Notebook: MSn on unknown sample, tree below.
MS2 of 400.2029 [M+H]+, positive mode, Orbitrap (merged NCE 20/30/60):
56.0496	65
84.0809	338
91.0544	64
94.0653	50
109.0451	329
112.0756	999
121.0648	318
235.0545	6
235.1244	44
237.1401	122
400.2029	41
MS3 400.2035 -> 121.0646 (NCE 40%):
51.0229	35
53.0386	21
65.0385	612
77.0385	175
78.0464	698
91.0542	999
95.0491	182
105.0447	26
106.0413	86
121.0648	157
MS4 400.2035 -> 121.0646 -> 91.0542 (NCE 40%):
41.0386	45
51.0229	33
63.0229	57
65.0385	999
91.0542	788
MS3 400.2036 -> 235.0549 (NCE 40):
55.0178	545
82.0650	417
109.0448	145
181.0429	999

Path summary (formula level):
C22H27FN3O3+ -(C14H18FN3O2)-> C8H9O+ -(CH2O)-> C7H7+
Formula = C22H26FN3O3
Smiles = COc1cccc(CNC(=O)N2CCC(C(=O)NCc3ccc(F)cc3)CC2)c1
